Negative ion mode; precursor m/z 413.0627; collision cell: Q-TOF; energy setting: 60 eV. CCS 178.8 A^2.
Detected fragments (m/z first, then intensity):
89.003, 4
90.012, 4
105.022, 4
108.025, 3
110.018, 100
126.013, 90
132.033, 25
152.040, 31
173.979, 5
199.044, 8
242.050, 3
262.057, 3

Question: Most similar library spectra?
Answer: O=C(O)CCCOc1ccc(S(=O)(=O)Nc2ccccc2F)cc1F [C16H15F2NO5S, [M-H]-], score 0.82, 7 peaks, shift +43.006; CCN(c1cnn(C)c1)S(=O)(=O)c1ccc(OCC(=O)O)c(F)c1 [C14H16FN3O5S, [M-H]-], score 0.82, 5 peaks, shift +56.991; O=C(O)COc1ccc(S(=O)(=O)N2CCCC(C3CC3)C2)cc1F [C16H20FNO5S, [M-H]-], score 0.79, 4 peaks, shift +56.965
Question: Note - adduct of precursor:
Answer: [M-H]-
Question: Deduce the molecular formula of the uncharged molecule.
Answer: C17H16F2N2O6S
Question: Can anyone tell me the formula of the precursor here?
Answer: C17H15F2N2O6S-
Question: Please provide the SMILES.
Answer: NC(=O)c1ccc(NS(=O)(=O)c2ccc(OCCCC(=O)O)c(F)c2)c(F)c1
